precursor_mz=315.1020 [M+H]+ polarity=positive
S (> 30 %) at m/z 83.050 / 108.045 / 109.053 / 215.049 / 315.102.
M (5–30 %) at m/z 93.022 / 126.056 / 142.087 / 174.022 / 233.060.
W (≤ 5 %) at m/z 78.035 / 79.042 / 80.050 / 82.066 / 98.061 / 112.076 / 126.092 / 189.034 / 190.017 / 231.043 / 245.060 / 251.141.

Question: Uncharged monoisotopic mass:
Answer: 314.0936
Question: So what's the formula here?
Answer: C13H18N2O5S
Question: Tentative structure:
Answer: COc1cncc(S(=O)(=O)N2CCOCC23CCOC3)c1
Question: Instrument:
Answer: Bruker timsTOF Pro 2
Question: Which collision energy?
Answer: stepped 20/40/60 eV
Question: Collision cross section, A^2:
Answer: 167.7
